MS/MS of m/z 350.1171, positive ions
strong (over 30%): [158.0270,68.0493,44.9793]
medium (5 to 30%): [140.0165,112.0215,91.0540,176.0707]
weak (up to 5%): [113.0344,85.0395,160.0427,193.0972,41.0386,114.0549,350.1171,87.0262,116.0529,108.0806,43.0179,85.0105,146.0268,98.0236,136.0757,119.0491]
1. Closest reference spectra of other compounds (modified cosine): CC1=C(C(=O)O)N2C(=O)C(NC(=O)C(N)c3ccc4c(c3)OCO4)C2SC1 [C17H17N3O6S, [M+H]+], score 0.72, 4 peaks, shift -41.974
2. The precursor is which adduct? [M+H]+
3. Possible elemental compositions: C16H19N3O4S (+0.6 ppm), C13H20FN3O5S (-2.7 ppm), C11H14F3N7O3 (-3.4 ppm), C9H22ClFN5O4P (+4.7 ppm); 47 CHNOPSFCl formulas within 5 ppm
4. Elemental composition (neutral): C16H19N3O4S
5. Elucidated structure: CC1=C(C(=O)O)N2C(=O)C(NC(=O)C(N)C3=CCC=CC3)C2SC1
6. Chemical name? cephradine
7. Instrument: Orbitrap ID-X, MSn scans merged into one pseudo-MS2
8. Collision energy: merged NCE 15/20/40/60
